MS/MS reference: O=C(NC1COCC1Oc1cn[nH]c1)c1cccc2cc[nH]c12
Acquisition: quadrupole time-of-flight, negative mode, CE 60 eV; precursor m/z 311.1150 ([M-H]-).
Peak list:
[(82.0177 25) (114.0352 41) (116.0502 100) (141.0459 83) (144.0480 5) (154.0664 4) (165.0457 6) (180.0691 5) (181.0778 6)]
CCS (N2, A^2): 169.3
